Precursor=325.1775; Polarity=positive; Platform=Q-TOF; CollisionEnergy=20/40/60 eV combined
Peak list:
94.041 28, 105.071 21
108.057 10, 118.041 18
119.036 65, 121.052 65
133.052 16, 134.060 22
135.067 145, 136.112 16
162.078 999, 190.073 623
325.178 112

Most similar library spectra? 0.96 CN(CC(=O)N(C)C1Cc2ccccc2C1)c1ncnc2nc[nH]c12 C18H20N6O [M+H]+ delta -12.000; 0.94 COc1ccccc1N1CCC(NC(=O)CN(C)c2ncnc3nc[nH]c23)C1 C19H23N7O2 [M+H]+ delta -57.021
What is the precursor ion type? [M+H]+
Formulas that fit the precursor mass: C14H29O6P (+0.1 ppm), C17H20N6O (+1.1 ppm), C16H33ClS2 (-3.1 ppm), C16H24N2O5 (+5.2 ppm); 33 CHNOPSFCl formulas within 10 ppm
What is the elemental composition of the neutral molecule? C17H20N6O
Top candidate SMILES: CN(CCc1ccccc1)C(=O)CN(C)c1ncnc2nc[nH]c12
Structure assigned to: N-methyl-2-[methyl(7H-purin-6-yl)amino]-N-(2-phenylethyl)acetamide
